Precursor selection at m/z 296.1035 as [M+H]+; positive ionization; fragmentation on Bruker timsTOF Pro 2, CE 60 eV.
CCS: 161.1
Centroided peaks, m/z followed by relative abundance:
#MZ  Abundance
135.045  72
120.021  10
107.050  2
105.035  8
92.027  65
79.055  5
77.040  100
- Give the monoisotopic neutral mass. 295.0957
- State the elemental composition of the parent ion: C16H14N3O3+
- Main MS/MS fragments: 135.045 C8H7O2+, 105.035 C7H5O+, 79.055 C6H7+, 77.040 C6H5+
- Formula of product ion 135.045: C8H7O2+
- Neutral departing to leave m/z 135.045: C8H7N3O
- Which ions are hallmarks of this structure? 135.045 = methylenedioxybenzyl or methoxybenzoyl, 105.035 = benzoyl, 77.040 = phenyl
- Elemental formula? C16H13N3O3
- Ring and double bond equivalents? 12
- Moieties: amide, methoxy, benzene ring
- Structure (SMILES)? COc1ccccc1C(=O)Nc1nonc1-c1ccccc1
